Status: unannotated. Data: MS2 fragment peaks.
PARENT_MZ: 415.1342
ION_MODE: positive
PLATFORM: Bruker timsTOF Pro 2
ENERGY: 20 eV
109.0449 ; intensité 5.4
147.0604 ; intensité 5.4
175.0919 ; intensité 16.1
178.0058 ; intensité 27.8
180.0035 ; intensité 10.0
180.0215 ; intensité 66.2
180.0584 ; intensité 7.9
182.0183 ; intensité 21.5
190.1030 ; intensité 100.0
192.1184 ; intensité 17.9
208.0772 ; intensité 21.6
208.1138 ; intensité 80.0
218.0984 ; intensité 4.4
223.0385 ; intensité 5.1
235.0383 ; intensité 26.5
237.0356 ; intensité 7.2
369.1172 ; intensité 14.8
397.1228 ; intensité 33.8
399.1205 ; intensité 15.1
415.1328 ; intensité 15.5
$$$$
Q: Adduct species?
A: [M+H]+
Q: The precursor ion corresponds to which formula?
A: C21H21ClFN4O2+
Q: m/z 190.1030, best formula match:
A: C12H13FN+
Q: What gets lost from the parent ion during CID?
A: H2O (water) to 397.1228
Q: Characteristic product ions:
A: 109.0449 = fluorobenzyl
Q: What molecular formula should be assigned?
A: C21H20ClFN4O2
Q: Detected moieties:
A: amide; alcohol; benzene ring; piperidine; aryl fluoride; aryl chloride
Q: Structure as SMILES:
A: O=C(c1cn(-c2ccc(Cl)cc2)nn1)N1CCC(O)(Cc2cccc(F)c2)CC1
